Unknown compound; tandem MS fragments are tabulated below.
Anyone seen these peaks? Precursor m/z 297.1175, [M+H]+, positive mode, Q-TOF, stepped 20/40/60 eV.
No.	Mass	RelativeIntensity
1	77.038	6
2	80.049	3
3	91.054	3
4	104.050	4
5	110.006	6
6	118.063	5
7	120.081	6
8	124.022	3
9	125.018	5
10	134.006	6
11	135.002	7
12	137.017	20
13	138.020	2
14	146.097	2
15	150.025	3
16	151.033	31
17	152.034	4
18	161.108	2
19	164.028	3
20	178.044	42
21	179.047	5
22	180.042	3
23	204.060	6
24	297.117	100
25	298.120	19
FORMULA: C16H16N4S
SMILES: c1ccc(N2CCN(c3ncnc4sccc34)CC2)cc1
